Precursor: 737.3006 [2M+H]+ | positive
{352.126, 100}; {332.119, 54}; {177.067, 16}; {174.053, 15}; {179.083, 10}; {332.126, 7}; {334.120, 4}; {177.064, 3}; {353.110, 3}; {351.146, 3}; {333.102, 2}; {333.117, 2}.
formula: C17H19F3N4O2
fragments: 352.126 C17H17F3N3O2+, 174.053 C8H7F3N+
smiles: CCc1n[nH]c(=O)c(C(=O)Nc2cc(CN)cc(C(F)(F)F)c2)c1CC
instrument: Bruker timsTOF Pro 2
collision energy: 60 eV
ccs: 256.4
